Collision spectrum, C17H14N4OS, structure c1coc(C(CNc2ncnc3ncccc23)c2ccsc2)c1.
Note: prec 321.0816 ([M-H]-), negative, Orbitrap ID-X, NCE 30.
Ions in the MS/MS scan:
# major
145.051 [C7H5N4-] 163.021 [C9H7OS-]
# moderate
135.027 [C8H7S-] 158.059 [C8H6N4-]
# minor
321.081 [C17H13N4OS-]
